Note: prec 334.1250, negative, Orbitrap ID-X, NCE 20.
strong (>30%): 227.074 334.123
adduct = [M-H]-
formula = C21H18FNO2
smiles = Cc1cccc(OCc2ccc(C(=O)Nc3ccc(F)cc3)cc2)c1
